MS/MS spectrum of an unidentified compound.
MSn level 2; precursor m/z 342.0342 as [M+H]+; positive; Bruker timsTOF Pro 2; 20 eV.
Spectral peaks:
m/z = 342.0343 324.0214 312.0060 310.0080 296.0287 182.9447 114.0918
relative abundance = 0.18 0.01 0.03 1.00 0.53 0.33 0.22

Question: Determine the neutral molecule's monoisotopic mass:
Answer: 341.0263
Question: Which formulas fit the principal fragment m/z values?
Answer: 310.0080 C13H13BrNO3+, 296.0287 C13H15BrNO2+, 182.9447 C7H4BrO+, 114.0918 C6H12NO+
Question: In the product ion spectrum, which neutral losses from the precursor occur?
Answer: CH4O (methanol) to 310.0080; CH2O2 (formic acid (or H2O + CO)) to 296.0287
Question: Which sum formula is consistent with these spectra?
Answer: C14H16BrNO4
Question: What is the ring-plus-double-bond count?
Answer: 7
Question: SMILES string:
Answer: COCC1(C(=O)O)CCCN1C(=O)c1cccc(Br)c1
